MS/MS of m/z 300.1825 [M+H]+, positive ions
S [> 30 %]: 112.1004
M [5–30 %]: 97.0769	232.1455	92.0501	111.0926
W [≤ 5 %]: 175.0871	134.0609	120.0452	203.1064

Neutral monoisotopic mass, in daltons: 299.1746
Formula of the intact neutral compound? C16H21N5O
Fragment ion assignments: 232.1455 C13H18N3O+; 112.1004 C6H12N2+; 97.0769 C5H9N2+
Which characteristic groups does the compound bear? amide, tertiary amine, pyridine, piperazine, imidazole
Assigned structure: CCN1CCN(C(=O)c2ncccc2C)CC1c1ncc[nH]1
MS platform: Bruker timsTOF Pro 2
Energy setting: 40 eV
CCS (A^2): 165.9
